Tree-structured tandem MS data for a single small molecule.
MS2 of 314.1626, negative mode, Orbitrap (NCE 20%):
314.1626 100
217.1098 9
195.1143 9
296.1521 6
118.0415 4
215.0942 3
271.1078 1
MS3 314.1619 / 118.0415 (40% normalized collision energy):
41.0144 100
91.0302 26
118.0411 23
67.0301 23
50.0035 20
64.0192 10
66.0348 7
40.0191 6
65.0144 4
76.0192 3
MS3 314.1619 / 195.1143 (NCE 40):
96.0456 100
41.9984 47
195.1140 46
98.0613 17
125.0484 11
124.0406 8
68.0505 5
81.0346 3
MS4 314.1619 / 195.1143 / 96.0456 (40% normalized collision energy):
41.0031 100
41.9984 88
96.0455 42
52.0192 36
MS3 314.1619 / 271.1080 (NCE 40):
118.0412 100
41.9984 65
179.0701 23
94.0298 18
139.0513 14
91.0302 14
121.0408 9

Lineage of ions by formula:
C16H20N5O2-, minus C10H16N2O2 gives C6H4N3-
C16H20N5O2-, minus C6H5N3 gives C10H15N2O2-, minus C5H9NO gives C5H6NO-
C16H20N5O2-, minus C3H7 gives C13H13N5O2-
How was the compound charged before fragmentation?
[M-H]-
From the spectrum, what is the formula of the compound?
C16H21N5O2
Compound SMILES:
CC(C)C(NC(=O)C1CCCC(=O)N1)c1nnc2ccccn12
